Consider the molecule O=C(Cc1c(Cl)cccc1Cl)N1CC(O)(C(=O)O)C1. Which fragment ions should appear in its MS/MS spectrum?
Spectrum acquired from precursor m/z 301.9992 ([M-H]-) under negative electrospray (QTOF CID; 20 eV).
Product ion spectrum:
87.0095:2 88.0404:2 98.0247:3 116.0350:100 178.0063:3 192.0215:6 230.0143:4 248.0121:41 301.9997:39
